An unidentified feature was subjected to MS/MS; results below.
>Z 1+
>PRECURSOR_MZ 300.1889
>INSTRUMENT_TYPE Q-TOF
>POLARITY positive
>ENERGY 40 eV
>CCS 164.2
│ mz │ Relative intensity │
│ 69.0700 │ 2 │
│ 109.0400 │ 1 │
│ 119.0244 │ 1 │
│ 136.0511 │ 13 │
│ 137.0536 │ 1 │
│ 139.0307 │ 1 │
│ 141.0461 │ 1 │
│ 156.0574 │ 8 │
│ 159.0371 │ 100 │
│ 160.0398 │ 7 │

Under [M+H]+, neutral M equals 300.1889 - 1.0073 = 299.1816 Da.
Candidates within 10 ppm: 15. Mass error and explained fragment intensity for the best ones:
C17H27ClFN +0.1 ppm, 83%
C10H21N9O2 -0.7 ppm, 86%
C15H23F2N3O +2.4 ppm, 94%
C18H22FN3 +6.2 ppm, 82%
C15H23F2N3O (+2.4 ppm, RDBE 5) gives the best fit to the product ions.
What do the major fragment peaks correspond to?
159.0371 C6H5F2N2O+, loss of C9H19N
156.0574 C6H7FN3O+, loss of C9H17F
136.0511 C6H6N3O+, loss of C9H18F2
Confirmed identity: 1-[5-(difluoromethyl)-1-methyl-1H-pyrazole-4-carbonyl]-2,2,5,5-tetramethylpiperidine, C15H23F2N3O, CC1(C)CCC(C)(C)N(C(=O)c2cnn(C)c2C(F)F)C1
